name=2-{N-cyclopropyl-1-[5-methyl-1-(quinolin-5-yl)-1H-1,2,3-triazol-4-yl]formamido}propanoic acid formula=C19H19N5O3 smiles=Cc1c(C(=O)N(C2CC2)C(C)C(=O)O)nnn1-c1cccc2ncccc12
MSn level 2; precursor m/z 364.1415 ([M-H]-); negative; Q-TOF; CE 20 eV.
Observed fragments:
143.061 3
166.088 2
168.066 8
181.077 92
209.082 43
235.062 5
292.146 3
320.150 18
364.141 100
